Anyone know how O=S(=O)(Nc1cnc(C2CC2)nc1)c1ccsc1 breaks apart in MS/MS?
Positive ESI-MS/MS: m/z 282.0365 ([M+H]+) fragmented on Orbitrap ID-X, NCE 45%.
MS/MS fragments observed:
(68.049 m/z, 79)
(107.060 m/z, 185)
(108.068 m/z, 520)
(109.063 m/z, 194)
(119.060 m/z, 42)
(134.071 m/z, 1000)
(135.079 m/z, 752)
